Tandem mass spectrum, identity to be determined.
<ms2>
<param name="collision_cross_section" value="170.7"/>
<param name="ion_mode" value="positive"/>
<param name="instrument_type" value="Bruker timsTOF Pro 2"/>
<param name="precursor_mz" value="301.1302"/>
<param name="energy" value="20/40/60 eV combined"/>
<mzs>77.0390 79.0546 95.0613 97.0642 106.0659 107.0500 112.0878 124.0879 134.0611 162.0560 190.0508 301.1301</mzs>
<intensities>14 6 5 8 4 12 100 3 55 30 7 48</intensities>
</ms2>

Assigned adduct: [M+H]+. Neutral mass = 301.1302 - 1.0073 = 300.1229 Da.
Formula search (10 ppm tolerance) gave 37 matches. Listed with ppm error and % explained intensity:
C12H17FN4O4 -1.5 ppm, 100%
C15H16N4O3 +2.3 ppm, 100%
C13H21N2O4P -3.2 ppm, 97%
C10H17ClN8O +5.1 ppm, 100%
C9H17N8O2P +5.7 ppm, 100%
Tied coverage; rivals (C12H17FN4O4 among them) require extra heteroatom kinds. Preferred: C15H16N4O3, +2.3 ppm, RDBE 10.
Reading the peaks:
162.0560 C9H8NO2+, loss of C6H9N3O
134.0611 C8H8NO+, loss of C7H9N3O2
112.0878 C5H10N3+, loss of C10H7NO3
107.0500 C7H7O+, loss of C8H10N4O2
77.0390 C6H5+, loss of C9H12N4O3; phenyl
Product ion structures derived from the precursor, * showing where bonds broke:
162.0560 *CN1C(=O)COc2ccccc21
112.0878 *Nc1cc(C)nn1C
107.0500 *COc1ccccc1*
77.0390 *c1ccccc1*
Confirmed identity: N-(1,3-dimethyl-1H-pyrazol-5-yl)-2-(3-oxo-3,4-dihydro-2H-1,4-benzoxazin-4-yl)acetamide, C15H16N4O3, Cc1cc(NC(=O)CN2C(=O)COc3ccccc32)n(C)n1
